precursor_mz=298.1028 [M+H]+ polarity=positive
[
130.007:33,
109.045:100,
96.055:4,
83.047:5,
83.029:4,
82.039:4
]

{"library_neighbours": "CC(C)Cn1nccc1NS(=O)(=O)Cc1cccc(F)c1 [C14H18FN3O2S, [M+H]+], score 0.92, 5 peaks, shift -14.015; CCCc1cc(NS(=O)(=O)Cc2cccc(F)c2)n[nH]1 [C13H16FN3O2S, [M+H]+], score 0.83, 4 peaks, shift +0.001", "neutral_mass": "297.0947", "formula": "C13H16FN3O2S", "fragments": "130.007 C3H4N3OS+; 109.045 C7H6F+; 82.039 C3H4N3+", "rdbe": "7", "smiles": "c1c(F)cccc1CS(=O)(=O)Nc1ccnn1C(C)C", "instrument": "Bruker timsTOF Pro 2", "collision_energy": "40 eV", "ccs": "162.4"}
